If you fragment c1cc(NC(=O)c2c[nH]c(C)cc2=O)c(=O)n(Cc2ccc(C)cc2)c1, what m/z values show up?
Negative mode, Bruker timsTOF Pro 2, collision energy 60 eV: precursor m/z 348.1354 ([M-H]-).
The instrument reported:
Big peaks [> 30 %]: m/z 108.034, 133.041, 198.068
Mid-size peaks [5–30 %]: m/z 135.020, 197.059
Small peaks [≤ 5 %]: m/z 107.038, 156.057, 171.055, 172.064, 185.072, 242.059
